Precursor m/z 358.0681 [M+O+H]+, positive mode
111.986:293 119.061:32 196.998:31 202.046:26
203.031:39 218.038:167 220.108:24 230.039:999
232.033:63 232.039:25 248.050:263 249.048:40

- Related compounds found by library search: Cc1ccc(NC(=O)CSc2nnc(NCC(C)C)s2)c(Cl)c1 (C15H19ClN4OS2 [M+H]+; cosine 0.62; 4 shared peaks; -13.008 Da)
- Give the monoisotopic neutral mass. 341.0657
- Formula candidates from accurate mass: C13H12FN3O7 (-0.1 ppm), C9H8F5N7O2 (-0.2 ppm), C17H15N3OS2 (+0.7 ppm); 98 CHNOPSFCl formulas within 10 ppm
- Determine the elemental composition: C17H15N3OS2
- Assigned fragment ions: 230.039 C11H8N3OS+; 218.038 C10H8N3OS+; 119.061 C7H7N2+; 111.986 C4H2NOS+
- Substructure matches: amide, aniline nitrogen, benzene ring, thiophene, thiazole
- SMILES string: O=C(Nc1ccccc1N1CCc2sccc2C1)c1cscn1
- Instrument: Bruker timsTOF Pro 2
- Which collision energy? 40 eV
- Collision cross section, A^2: 179.3
